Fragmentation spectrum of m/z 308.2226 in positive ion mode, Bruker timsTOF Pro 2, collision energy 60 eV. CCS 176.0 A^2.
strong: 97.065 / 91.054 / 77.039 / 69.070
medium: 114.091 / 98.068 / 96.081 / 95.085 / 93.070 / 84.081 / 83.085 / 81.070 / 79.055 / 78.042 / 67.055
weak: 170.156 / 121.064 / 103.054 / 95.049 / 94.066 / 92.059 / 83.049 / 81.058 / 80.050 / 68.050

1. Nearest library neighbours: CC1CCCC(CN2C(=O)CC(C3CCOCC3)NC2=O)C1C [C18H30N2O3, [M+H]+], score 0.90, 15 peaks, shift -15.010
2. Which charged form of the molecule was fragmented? [M+H-NH3]+
3. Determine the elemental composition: C18H32N2O3
4. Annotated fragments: 114.091 C6H12NO+, 97.065 C6H9O+, 93.070 C7H9+, 91.054 C7H7+, 79.055 C6H7+, 77.039 C6H5+, 69.070 C5H9+, 67.055 C5H7+
5. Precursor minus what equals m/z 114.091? C12H18O2
6. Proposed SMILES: O1CCC(C(CC(N)=O)NC(=O)CC2CCCC(C)(C)C2)CC1
